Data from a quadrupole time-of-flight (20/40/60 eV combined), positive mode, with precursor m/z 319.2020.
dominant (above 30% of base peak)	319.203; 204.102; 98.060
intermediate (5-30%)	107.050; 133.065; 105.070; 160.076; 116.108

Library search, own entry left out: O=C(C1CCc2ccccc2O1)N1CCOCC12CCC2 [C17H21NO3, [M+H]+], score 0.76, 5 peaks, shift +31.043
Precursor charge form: [M+H]+
Monoisotopic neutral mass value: 318.1943
Possible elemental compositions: C18H26N2O3 (+1.2 ppm), C11H23FN8O2 (+6.0 ppm), C16H23FN6 (-6.6 ppm), C18H29ClF2 (+6.7 ppm), C15H30N2O3S (-9.4 ppm); 17 CHNOPSFCl formulas within 10 ppm
Neutral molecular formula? C18H26N2O3
Assigned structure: CC1(C)CN(CCNC(=O)C2COc3ccccc3C2)CCO1
